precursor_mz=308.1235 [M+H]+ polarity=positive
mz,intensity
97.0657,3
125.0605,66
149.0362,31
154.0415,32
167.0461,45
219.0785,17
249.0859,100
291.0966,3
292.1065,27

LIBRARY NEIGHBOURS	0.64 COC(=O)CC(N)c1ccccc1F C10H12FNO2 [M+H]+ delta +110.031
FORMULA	C14H17N3O5
PRECURSOR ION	C14H18N3O5+
NEUTRAL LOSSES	H3N (ammonia) to 291.0966
SMILES	OC(=O)c1cccc(C(=O)NC2(CC(N)=O)CCOCC2)n1
INSTRUMENT	Bruker timsTOF Pro 2
COLLISION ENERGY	20 eV
CCS	168.8
